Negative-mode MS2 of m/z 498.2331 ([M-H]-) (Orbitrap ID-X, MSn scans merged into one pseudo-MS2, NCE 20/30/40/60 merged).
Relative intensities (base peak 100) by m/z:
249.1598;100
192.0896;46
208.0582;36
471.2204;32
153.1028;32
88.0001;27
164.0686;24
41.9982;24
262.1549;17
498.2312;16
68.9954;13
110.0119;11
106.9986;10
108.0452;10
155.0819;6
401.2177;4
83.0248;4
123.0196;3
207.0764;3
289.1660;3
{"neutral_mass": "499.2406", "precursor_ion": "C23H31F3N5O4-", "fragments": "471.2204 C22H30F3N4O4-, 262.1549 C14H20N3O2-, 249.1598 C14H21N2O2-, 164.0686 C7H9F3N-, 153.1028 C8H13N2O-, 106.9986 C3F3N-, 68.9954 CF3-, 41.9982 CNO-", "neutral_losses": "CHN (hydrogen cyanide) to 471.2204", "diagnostic_ions": "41.9982 = cyanate", "formula": "C23H32F3N5O4", "rdbe": "9", "groups": "amide; lactam; nitrile; piperidine; pyrrolidine; trifluoromethyl", "smiles": "N1(C(=O)C(NC(=O)C(F)(F)F)C(C)(C)C)CC2C(C1C(=O)NC(C#N)CC1CCNC1=O)C2(C)C", "name": "Nirmatrelvir"}
